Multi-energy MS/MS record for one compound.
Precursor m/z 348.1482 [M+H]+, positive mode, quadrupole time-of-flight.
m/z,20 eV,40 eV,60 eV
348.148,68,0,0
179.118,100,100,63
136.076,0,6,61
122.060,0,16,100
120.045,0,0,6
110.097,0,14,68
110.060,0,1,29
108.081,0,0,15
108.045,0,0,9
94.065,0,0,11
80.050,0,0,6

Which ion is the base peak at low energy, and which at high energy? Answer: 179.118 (C10H15N2O+) and 122.060 (C7H8NO+), respectively.
1. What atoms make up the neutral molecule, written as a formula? C18H22ClN3O2
2. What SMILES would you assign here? Cc1cc(Cl)ccc1NC(=O)C(C)N1CCC(c2ncco2)CC1
